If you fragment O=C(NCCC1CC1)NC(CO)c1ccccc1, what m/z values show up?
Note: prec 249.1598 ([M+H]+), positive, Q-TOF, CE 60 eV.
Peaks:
strong (>30%): 77.039 [C6H5+] 103.055 [C8H7+]
medium (5-30%): 91.054 [C7H7+] 79.054 [C6H7+]
weak (<5%): 102.047 [C8H6+] 120.082 [C8H10N+]
